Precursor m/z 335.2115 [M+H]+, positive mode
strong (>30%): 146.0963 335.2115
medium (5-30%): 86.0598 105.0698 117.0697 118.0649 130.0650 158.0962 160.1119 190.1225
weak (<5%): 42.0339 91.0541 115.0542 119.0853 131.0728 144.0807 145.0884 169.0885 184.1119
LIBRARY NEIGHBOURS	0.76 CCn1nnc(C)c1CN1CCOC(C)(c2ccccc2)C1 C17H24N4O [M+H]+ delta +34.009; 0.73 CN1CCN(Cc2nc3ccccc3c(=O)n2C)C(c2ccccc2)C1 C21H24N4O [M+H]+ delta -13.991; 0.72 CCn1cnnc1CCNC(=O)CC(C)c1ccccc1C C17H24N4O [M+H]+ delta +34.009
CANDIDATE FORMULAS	C14H27F5N2O (-0.4 ppm), C22H26N2O (-0.9 ppm), C17H26F4N2 (+3.0 ppm), C9H25F3N8O2 (-3.1 ppm), C15H23FN8 (+3.7 ppm); 9 CHNOPSFCl formulas within 5 ppm
FORMULA	C22H26N2O
SMILES	Cc1c(C)n(CC(O)CN2CCc3ccccc3C2)c2ccccc12
INSTRUMENT	Orbitrap ID-X, MSn scans merged into one pseudo-MS2
COLLISION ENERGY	merged NCE 15/20/30/40/60
